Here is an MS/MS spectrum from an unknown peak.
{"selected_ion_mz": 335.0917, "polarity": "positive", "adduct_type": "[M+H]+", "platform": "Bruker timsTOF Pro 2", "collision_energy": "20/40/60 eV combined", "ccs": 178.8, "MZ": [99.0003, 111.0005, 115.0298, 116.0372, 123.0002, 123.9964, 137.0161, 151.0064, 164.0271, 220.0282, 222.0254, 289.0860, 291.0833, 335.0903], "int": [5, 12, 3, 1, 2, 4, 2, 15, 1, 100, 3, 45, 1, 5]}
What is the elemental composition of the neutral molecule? C15H15ClN4O3. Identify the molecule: (2S)-1-[2-(3-chlorophenyl)-5-methyl-2H-1,2,3-triazole-4-carbonyl]pyrrolidine-2-carboxylic acid. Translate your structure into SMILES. Cc1nn(-c2cccc(Cl)c2)nc1C(=O)N1CCCC1C(=O)O.
